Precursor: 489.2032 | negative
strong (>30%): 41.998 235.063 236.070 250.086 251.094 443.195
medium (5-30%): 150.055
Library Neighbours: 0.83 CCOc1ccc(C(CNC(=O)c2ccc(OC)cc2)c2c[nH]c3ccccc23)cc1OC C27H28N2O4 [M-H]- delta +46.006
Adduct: [M+HCOO]-
Candidate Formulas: C27H28N2O4 (+0.2 ppm), C27H34ClFS (-0.9 ppm), C21H33ClF4O3 (-1.0 ppm), C27H31ClF2O (+4.2 ppm), C25H33FN2S2 (-4.3 ppm); 79 CHNOPSFCl formulas within 5 ppm
Formula: C27H28N2O4
Fragments: 150.055 C8H8NO2-; 41.998 CNO-
Diagnostic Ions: 41.998 = cyanate
Smiles: CCOc1ccc(C(CNC(=O)c2ccccc2OC)c2c[nH]c3ccccc23)cc1OC
Instrument: Orbitrap ID-X, MSn scans merged into one pseudo-MS2
Collision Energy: NCE 15/20/40/60 merged
